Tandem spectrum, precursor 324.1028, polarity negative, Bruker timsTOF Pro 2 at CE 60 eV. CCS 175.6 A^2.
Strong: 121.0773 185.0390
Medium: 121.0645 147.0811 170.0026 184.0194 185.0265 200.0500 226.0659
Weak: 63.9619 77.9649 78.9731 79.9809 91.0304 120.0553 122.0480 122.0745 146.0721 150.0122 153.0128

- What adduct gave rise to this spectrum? [M-H]-
- Mass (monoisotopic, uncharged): 325.1096
- Assign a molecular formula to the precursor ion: C14H18N3O4S-
- Which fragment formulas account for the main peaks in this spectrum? 226.0659 C9H12N3O2S-; 200.0500 C7H10N3O2S-; 185.0390 C7H9N2O2S-; 121.0773 C7H9N2-; 78.9731 HNO2S-
- Which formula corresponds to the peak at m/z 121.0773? C7H9N2-
- Fragment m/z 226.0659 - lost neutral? C5H6O2
- Proposed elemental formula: C14H19N3O4S
- What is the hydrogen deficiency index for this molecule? 7
- Groups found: carboxylic acid; sulfonamide; pyridine; pyrrolidine
- What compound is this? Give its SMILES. C12CCC(C(C(=O)O)C1)N2S(=O)(=O)c1ccc(N(C)C)nc1
